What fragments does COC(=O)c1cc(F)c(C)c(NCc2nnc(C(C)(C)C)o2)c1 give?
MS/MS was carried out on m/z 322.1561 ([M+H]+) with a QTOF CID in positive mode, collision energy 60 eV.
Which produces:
164.051/999(C9H7FNO+) 109.046/823(C7H6F+) 136.056/317(C8H7FN+) 134.041/252(C8H5FN+) 83.031/204 116.050/53 151.067/43
